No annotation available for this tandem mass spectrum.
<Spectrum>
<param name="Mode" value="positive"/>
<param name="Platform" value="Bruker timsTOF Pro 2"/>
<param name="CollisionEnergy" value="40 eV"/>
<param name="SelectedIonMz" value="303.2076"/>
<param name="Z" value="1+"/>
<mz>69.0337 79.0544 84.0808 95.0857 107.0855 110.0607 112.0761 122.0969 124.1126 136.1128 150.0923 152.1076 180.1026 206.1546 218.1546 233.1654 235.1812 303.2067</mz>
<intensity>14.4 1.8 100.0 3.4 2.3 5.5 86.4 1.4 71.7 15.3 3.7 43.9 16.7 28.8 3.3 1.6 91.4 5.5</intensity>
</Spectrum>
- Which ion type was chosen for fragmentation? [M+H]+
- Write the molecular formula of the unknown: C18H26N2O2
- Output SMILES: O=C(C1CC1)N1CCCC(C(=O)N2CC3CC=CCC3C2)C1
